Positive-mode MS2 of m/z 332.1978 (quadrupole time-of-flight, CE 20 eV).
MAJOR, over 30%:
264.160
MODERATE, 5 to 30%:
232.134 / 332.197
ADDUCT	[M+H]+
NEUTRAL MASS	331.1896
FORMULA	C18H25N3O3
FRAGMENTS	264.160 C15H22NO3+, 232.134 C14H18NO2+
RDBE	8
GROUPS	methoxy; tertiary amine; benzene ring; pyrrolidine; imidazole
SMILES	CCOc1ccccc1OCCN1CC(OC)CC1c1ncc[nH]1
